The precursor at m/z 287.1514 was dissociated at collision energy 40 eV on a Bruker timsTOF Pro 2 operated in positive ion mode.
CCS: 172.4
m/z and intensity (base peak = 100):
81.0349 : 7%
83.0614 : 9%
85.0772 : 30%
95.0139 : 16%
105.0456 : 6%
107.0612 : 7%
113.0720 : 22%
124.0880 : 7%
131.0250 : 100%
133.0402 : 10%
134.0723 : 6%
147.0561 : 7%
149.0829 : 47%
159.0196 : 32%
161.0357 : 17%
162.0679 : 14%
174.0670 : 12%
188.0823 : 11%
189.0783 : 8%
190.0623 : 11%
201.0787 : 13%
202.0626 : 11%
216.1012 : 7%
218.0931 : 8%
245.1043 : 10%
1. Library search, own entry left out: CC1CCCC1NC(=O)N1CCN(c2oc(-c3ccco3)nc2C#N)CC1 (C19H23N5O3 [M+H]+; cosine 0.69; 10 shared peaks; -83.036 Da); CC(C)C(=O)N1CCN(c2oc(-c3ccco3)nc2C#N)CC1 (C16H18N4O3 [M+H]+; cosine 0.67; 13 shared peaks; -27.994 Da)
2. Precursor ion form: [M+H]+
3. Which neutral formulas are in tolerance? C15H18N4O2 (+4.0 ppm), C10H24FN2O4P (-5.8 ppm), C12H22N4O2S (-7.8 ppm), C10H16F2N8 (-8.7 ppm), C8H15FN10O (+9.4 ppm); 23 CHNOPSFCl formulas within 10 ppm
4. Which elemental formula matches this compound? C15H18N4O2
5. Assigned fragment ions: 161.0357 C8H5N2O2+; 159.0196 C8H3N2O2+; 149.0829 C7H9N4+; 131.0250 C7H3N2O+; 85.0772 C4H9N2+
6. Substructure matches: tertiary amine; nitrile; piperazine; furan
7. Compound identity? 2-(furan-2-yl)-5-[4-(propan-2-yl)piperazin-1-yl]-1,3-oxazole-4-carbonitrile
8. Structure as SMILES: CC(C)N1CCN(c2oc(-c3ccco3)nc2C#N)CC1
